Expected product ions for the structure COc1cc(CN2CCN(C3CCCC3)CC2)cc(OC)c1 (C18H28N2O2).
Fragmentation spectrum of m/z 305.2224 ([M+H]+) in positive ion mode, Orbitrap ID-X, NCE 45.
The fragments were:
56.0494 3
85.0759 6
91.0542 3
98.0963 9
112.1120 2
121.0647 2
151.0753 100
153.1386 13
237.1600 3
305.2225 4
